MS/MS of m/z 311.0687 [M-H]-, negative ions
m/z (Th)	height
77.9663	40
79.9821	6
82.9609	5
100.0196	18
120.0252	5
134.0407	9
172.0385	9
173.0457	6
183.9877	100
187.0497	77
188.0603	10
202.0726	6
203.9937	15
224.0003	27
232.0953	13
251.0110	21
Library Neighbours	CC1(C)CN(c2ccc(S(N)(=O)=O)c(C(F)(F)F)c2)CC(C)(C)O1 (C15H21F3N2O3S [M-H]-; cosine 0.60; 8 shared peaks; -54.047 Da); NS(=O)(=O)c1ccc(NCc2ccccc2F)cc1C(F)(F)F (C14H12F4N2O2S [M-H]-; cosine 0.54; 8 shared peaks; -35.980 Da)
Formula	C11H15F3N2O3S
Fragments	224.0003 C7H5F3NO2S-, 183.9877 C7H3FNO2S-, 77.9663 NO2S-
Groups	alcohol; aniline nitrogen; sulfonamide; benzene ring; trifluoromethyl
Smiles	CCN(CCO)c1ccc(S(N)(=O)=O)c(C(F)(F)F)c1
Instrument	Bruker timsTOF Pro 2
Collision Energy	40 eV
Ccs	168.6
